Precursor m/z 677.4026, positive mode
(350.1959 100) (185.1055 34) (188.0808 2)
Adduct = [2M+Na]+
Formula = C18H25N5O
Rdbe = 9
Smiles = CN1CCN(C(=O)Nc2cnn(C(C)(C)C)c2)Cc2ccccc21
Name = N-(1-tert-butyl-1H-pyrazol-4-yl)-1-methyl-2,3,4,5-tetrahydro-1H-1,4-benzodiazepine-4-carboxamide
Instrument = Bruker timsTOF Pro 2
Collision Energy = 40 eV
Ccs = 260.4
